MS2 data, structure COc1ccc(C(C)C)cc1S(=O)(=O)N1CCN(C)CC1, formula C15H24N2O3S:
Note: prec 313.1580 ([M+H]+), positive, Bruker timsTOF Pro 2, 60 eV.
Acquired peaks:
# HIGH [>30%]
91.0548 [C7H7+]
# MID [5-30%]
77.0390 [C6H5+]	79.0549 [C6H7+]	103.0547 [C8H7+]	104.0625 [C8H8+]	115.0551 [C9H7+]	117.0693 [C9H9+]	119.0494
CCS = 175.2
